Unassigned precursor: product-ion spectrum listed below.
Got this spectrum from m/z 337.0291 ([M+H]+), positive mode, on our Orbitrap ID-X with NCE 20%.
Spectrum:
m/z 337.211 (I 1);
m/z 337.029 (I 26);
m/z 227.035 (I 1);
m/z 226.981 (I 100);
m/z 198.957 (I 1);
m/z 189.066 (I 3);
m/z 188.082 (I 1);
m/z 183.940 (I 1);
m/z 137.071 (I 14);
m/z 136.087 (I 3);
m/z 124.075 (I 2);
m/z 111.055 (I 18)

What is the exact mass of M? 336.0222. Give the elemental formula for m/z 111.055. C5H7N2O+. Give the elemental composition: C13H13BrN4O2. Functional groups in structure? amide; pyridine; aryl bromide. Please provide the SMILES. Cc1ccc(=O)n(CCNC(=O)c2cncc(Br)c2)n1.
